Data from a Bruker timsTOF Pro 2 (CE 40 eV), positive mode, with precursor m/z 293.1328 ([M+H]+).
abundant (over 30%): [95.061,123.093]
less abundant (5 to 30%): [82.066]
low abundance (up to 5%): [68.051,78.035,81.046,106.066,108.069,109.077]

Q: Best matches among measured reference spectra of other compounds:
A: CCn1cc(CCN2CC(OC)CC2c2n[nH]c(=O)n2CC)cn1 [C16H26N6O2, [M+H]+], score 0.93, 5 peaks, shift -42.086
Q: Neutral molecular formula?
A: C15H20N2O2S
Q: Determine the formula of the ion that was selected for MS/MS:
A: C15H21N2O2S+
Q: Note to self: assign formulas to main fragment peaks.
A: 123.093 C7H11N2+, 109.077 C6H9N2+, 95.061 C5H7N2+
Q: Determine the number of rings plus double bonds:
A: 7
Q: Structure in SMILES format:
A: CCn1cc(CCS(=O)(=O)c2ccc(C)c(C)c2)cn1
